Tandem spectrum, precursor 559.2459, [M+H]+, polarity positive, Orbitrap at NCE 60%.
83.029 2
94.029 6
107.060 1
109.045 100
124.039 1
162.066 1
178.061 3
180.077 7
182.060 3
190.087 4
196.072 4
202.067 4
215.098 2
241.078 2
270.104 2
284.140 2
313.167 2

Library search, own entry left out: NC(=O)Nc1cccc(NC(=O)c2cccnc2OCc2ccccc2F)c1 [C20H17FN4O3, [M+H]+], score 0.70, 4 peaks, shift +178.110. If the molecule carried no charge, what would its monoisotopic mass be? 558.2391. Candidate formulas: C22H35FN8O6S (+0.3 ppm), C30H31FN6O4 (-0.8 ppm), C31H35N4O4P (-1.7 ppm), C25H48ClO5PS2 (+3.0 ppm); 228 CHNOPSFCl formulas within 5 ppm. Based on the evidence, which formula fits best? C30H31FN6O4. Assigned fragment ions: 180.077 C8H10N3O2+, 109.045 C7H6F+, 94.029 C5H4NO+. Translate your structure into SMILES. c1(F)ccc(Cn2nc(C(=O)Nc3cc(C)c(OC)c(C)c3)c3c2C(C)(C(N)=O)CN(C(=O)c2ccc[nH]2)C3)cc1.
